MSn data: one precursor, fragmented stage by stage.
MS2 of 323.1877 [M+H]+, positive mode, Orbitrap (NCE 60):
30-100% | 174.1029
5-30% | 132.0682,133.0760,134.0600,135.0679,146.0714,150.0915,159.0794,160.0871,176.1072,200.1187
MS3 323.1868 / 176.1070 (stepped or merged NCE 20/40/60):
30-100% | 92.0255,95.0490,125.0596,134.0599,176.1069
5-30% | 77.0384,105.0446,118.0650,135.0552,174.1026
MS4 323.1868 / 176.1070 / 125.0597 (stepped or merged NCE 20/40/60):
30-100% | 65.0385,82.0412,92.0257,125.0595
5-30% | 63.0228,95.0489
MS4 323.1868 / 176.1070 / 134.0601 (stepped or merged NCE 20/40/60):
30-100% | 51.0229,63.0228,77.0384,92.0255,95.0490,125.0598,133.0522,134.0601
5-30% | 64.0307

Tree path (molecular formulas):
C19H23N4O+, minus C8H9N3 gives C11H14NO+, minus C3H6 gives C8H8NO+
Empirical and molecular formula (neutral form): C19H22N4O. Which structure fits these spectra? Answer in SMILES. COc1cccc(N2CCN(c3nc4ccccc4n3C)CC2)c1.
